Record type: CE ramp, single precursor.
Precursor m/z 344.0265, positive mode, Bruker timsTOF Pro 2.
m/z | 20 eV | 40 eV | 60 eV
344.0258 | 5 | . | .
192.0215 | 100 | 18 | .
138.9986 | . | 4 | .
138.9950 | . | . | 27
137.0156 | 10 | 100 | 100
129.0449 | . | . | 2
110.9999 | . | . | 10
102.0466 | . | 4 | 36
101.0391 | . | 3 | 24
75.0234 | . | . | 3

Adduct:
[M+H]+
Main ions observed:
192.0215 C10H7ClNO+
Provide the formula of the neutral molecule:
C16H10ClN3O2S
Structure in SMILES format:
O=c1c2sccc2ncn1Cc1ncc(-c2ccc(Cl)cc2)o1
